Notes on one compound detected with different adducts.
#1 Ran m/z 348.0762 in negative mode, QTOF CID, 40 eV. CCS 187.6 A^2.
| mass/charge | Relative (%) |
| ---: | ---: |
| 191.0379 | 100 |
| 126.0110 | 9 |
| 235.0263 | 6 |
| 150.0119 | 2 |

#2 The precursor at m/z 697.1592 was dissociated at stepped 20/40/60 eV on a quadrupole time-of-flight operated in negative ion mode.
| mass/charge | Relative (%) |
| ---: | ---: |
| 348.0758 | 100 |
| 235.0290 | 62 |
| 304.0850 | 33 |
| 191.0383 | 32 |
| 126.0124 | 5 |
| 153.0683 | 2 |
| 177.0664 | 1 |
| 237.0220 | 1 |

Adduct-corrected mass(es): 349.0835 from 348.0762 as [M-H]-; 349.0832 from 697.1592 as [2M-H]-.
Q: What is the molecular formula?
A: C16H16ClN3O4
Q: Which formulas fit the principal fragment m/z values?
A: from the [2M-H]- precursor, 348.0758 C16H15ClN3O4-, 304.0850 C15H15ClN3O2-, 191.0383 C10H8ClN2-
Q: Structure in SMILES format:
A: Cc1c(C(=O)N2CCOCC2C(=O)O)cnn1-c1cccc(Cl)c1
